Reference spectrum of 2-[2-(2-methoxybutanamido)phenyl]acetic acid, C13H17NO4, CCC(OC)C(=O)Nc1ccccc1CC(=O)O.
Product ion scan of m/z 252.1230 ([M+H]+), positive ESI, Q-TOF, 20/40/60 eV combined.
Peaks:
| mass/charge | Abundance | Ion |
| :--- | :--- | :--- |
| 73.066 | 32.2 | C4H9O+ |
| 106.066 | 28.5 | C7H8N+ |
| 132.045 | 19.2 | C8H6NO+ |
| 134.061 | 100.0 | C8H8NO+ |
| 146.097 | 10.5 | C10H12N+ |
| 152.071 | 12.4 | C8H10NO2+ |
| 174.092 | 6.0 | C11H12NO+ |
| 202.087 | 7.7 | C12H12NO2+ |
Ion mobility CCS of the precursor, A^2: 153.5
